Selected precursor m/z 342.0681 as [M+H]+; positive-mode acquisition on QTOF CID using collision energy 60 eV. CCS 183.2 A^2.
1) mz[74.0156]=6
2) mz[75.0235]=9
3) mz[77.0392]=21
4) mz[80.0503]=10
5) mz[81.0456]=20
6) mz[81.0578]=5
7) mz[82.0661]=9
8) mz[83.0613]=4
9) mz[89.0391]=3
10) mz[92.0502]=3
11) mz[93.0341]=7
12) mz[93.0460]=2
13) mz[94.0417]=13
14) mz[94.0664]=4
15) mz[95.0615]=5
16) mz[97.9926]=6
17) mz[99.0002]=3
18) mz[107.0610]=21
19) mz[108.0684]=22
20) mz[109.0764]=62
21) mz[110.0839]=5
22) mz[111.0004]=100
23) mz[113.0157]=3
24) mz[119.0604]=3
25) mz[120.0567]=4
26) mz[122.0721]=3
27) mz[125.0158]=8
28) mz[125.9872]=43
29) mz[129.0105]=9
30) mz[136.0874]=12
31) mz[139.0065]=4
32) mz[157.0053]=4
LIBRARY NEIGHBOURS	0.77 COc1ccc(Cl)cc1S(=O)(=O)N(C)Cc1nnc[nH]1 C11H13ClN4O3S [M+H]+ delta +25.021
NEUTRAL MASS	341.0601
CANDIDATE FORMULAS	C10H19Cl2F2NO5 (0.0 ppm), C11H10F2N7O2P (+1.9 ppm), C14H16ClN3O3S (+2.2 ppm), C10H14F2N3O6P (+5.9 ppm), C10H17F5NO2PS (-8.7 ppm); 107 CHNOPSFCl formulas within 10 ppm
FORMULA	C14H16ClN3O3S
SMILES	c12n[nH]cc1CN(S(=O)(=O)c1ccc(Cl)cc1OC)CC2C
